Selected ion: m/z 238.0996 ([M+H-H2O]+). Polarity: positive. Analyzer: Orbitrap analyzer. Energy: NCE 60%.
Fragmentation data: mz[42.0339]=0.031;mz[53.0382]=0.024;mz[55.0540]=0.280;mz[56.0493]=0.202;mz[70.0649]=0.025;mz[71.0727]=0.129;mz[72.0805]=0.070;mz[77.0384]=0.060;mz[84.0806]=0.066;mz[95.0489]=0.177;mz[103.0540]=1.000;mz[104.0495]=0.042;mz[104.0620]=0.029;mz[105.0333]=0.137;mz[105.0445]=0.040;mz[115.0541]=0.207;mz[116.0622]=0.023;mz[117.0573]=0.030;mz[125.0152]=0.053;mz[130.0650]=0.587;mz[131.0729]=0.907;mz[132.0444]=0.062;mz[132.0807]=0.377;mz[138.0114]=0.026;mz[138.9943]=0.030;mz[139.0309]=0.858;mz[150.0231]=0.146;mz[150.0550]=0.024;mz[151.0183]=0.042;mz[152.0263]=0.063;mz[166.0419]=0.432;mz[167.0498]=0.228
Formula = C13H18ClNO2
Smiles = CC1NC(C)(C)COC1(O)c1cccc(Cl)c1
Name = Radafaxine
